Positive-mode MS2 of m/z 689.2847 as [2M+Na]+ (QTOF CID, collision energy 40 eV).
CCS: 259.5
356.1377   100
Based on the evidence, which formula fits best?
C20H19N3O2
Note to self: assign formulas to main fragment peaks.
356.1377 C20H19N3NaO2+
